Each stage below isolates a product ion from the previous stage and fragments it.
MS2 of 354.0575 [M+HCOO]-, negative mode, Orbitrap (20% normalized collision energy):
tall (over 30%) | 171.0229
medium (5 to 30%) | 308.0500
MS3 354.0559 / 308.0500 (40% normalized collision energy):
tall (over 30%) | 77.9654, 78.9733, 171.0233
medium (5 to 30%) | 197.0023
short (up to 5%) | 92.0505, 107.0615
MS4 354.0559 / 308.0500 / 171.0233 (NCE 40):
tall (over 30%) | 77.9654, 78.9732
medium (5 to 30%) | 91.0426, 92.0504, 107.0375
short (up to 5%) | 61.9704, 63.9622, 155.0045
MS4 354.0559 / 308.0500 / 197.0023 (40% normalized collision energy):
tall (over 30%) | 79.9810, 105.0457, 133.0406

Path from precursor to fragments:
C14H13FN3O5S-, minus CH2O2 gives C13H11FN3O3S-, minus C7H4FNO gives C6H7N2O2S-
C14H13FN3O5S-, minus CH2O2 gives C13H11FN3O3S-, minus C6H6FN gives C7H5N2O3S-
So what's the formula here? C13H12FN3O3S
Class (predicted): Benzene and substituted derivatives / Benzenesulfonamides
Write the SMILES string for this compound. NS(=O)(=O)c1ccc(NC(=O)Nc2ccc(F)cc2)cc1
